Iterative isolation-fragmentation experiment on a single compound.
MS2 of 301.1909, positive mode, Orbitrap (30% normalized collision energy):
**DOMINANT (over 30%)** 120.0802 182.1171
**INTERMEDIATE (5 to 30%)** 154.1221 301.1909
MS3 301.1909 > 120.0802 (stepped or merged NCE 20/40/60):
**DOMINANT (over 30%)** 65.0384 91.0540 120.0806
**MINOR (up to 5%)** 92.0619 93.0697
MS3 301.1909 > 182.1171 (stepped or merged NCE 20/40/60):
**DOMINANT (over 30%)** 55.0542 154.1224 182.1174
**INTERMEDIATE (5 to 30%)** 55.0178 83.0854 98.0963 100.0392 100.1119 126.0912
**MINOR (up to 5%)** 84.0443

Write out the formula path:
C18H25N2O2+ -(C10H15NO2)-> C8H10N+
C18H25N2O2+ -(C8H9N)-> C10H16NO2+
ADDUCT	[M+H]+
FORMULA	C18H24N2O2
SMILES	C1(=O)CC(C(=O)N2CCCCCC2)CN1c1ccccc1C
